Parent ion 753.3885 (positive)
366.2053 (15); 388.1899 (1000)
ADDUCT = [2M+Na]+
FORMULA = C23H27NO3
INSTRUMENT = Bruker timsTOF Pro 2
COLLISION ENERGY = 20 eV
CCS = 277.5
